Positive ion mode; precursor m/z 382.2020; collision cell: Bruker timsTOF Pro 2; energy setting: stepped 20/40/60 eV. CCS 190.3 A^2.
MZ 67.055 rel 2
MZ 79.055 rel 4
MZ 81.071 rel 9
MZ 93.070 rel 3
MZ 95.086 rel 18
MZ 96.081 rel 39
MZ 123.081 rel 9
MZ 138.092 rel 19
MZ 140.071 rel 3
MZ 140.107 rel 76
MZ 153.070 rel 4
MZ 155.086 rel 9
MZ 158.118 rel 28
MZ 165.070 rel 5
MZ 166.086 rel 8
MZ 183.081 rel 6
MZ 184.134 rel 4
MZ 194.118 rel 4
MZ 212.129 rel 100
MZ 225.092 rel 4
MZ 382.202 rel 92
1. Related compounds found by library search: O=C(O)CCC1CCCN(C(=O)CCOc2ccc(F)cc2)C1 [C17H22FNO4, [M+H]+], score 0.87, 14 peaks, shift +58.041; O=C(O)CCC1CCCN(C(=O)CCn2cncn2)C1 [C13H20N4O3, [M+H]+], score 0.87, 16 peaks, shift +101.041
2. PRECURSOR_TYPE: [M+H]+
3. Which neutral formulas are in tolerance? C23H27NO4 (+1.9 ppm), C16H24FN7O3 (+5.9 ppm), C19H23N7O2 (+8.9 ppm); 55 CHNOPSFCl formulas within 10 ppm
4. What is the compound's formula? C23H27NO4
5. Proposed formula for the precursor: C23H28NO4+
6. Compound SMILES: O=C(O)CCC1CCCN(C(=O)CCOc2ccccc2-c2ccccc2)C1
